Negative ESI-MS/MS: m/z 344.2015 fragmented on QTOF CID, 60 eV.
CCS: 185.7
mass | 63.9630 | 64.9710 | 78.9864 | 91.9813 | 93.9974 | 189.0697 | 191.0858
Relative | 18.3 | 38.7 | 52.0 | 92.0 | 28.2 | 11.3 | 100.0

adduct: [M-H]-
precursor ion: C16H30N3O3S-
fragments: 191.0858 C7H15N2O2S-; 93.9974 CH4NO2S-; 91.9813 CH2NO2S-; 78.9864 CH3O2S-; 64.9710 HO2S-
formula: C16H31N3O3S
rdbe: 3
groups: sulfonamide, urea, piperidine, long alkyl chain
smiles: CS(=O)(=O)NCC1CCCCN1C(=O)NC1CCCCCCC1
